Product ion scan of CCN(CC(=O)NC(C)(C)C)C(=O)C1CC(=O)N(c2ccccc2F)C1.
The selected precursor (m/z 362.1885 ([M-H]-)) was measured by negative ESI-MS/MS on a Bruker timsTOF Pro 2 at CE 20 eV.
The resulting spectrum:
BEGIN PEAKS
362.189: 1000 <C19H25FN3O3->
157.135: 722 <C8H17N2O->
152.072: 432 <C8H10NO2->
110.041: 363 <C6H5FN->
263.119: 345
140.071: 312 <C7H10NO2->
243.113: 88 <C14H15N2O2->
168.104: 87 <C9H14NO2->
342.186: 68 <C19H24N3O3->
206.061: 56
186.054: 49 <C11H8NO2->
118.030: 48 <C7H4NO->
251.139: 47 <C13H19N2O3->
118.028: 45
209.128: 32 <C11H17N2O2->
132.043: 29
END PEAKS
